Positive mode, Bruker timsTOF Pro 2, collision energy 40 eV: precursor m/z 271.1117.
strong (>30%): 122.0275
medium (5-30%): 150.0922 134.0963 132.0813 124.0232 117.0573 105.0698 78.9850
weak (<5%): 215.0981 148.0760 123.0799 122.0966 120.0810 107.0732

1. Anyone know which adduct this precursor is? [M+H]+
2. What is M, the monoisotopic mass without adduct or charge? 270.1038
3. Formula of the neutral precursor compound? C12H18N2O3S
4. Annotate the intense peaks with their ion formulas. 150.0922 C9H12NO+, 134.0963 C9H12N+, 132.0813 C9H10N+, 122.0966 C8H12N+, 122.0275 C3H8NO2S+, 117.0573 C8H7N+, 105.0698 C8H9+, 78.9850 CH3O2S+
5. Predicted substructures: amide; sulfonamide; benzene ring
6. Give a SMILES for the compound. Cc1cccc(C)c1NC(=O)CN(C)S(C)(=O)=O
